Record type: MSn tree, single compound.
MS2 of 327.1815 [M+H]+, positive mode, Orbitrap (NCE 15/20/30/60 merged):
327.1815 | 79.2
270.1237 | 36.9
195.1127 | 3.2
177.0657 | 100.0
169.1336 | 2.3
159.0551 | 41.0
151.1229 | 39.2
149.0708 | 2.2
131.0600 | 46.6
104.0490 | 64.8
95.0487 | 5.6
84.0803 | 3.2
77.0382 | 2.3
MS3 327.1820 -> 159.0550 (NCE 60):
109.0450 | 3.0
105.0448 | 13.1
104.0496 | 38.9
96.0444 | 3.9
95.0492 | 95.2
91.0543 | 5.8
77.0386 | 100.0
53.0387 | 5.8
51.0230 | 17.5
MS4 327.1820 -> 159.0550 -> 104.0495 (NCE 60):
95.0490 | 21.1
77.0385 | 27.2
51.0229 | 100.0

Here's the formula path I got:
C18H23N4O2+ -(C9H16N2O)-> C9H7N2O+ -(C2HNO)-> C7H6N+
Formula: C18H22N4O2
Smiles: [nH]1ncc2cc(C)cc(C(=O)N3CCCC(C(=O)NC4CC4)C3)c12
